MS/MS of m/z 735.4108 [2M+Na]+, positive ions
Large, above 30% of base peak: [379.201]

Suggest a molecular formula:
C21H28N2O3
State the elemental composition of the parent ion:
C42H56N4NaO6+
MS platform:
Bruker timsTOF Pro 2
CE:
stepped 20/40/60 eV
CCS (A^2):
277.9
